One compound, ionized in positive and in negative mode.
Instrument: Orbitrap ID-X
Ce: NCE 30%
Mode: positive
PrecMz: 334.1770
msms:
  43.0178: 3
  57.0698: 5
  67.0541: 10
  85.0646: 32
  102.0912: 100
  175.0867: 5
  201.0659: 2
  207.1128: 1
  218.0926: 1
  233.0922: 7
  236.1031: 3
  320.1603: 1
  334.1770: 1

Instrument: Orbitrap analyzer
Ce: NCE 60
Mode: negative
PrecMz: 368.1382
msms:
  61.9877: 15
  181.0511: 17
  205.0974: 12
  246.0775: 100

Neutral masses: 333.1697 from 334.1770 as [M+H]+; 333.1688 from 368.1382 as [M+Cl]-.
Identify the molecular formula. C17H23N3O4
Peak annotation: from the [M+Cl]- precursor, 205.0974 C11H13N2O2-
Structure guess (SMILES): COC(=O)N1CCc2ccc(NC(=O)NC3CCOCC3)cc2C1
